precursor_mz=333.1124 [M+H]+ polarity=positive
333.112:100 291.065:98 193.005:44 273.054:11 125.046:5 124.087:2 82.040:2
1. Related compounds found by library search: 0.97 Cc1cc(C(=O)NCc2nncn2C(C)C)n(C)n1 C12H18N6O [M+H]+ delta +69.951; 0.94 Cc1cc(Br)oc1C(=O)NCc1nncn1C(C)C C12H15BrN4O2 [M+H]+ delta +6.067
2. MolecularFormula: C16H17ClN4O2
3. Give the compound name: 5-chloro-3-methyl-N-{[4-(propan-2-yl)-4H-1,2,4-triazol-3-yl]methyl}-1-benzofuran-2-carboxamide
4. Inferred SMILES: Cc1c(C(=O)NCc2nncn2C(C)C)oc2ccc(Cl)cc12
5. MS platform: Bruker timsTOF Pro 2
6. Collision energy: 20 eV
